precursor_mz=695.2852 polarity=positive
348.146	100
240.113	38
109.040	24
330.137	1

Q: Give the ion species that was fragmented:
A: [2M+H]+
Q: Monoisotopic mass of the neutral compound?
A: 347.1382
Q: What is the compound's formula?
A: C19H17N5O2
Q: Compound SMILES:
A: c1(C)cc(C(=O)Nc2ccc3c(c2)CCN3C(=O)c2cccnc2)[nH]n1
Q: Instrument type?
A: Bruker timsTOF Pro 2
Q: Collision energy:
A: stepped 20/40/60 eV
Q: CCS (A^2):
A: 268.4
